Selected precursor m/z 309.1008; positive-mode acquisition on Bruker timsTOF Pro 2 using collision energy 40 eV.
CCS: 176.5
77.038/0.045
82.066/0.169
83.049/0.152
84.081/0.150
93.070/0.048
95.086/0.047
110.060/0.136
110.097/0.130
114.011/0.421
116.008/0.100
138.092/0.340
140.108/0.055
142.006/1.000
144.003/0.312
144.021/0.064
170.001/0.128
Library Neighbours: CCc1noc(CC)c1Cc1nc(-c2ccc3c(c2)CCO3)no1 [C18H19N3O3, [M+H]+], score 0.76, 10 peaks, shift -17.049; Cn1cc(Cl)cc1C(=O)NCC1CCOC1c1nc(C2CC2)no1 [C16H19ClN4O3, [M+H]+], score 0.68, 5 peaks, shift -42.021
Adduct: [M+H]+
Formula: C15H17ClN2O3
Precursor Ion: C15H18ClN2O3+
Name: N-(3-chloro-2-hydroxyphenyl)-2-(3,5-diethyl-1,2-oxazol-4-yl)acetamide
Smiles: CCc1noc(CC)c1CC(=O)Nc1cccc(Cl)c1O
